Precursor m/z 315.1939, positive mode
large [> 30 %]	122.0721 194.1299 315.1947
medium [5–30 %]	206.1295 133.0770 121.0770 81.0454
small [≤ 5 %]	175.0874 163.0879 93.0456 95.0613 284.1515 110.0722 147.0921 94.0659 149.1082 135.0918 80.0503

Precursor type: [M+H]+
What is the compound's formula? C16H22N6O
Formula, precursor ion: C16H23N6O+
Annotate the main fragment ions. 206.1295 C11H16N3O+, 194.1299 C10H16N3O+, 175.0874 C10H11N2O+, 163.0879 C9H11N2O+, 133.0770 C8H9N2+, 122.0721 C6H8N3+, 121.0770 C7H9N2+, 81.0454 C4H5N2+
Candidate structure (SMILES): Cc1nccc(NCC2CCC(=O)N(C)C2c2cnn(C)c2)n1
Instrument: Bruker timsTOF Pro 2
CE: 20/40/60 eV combined
Collision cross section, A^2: 179.3
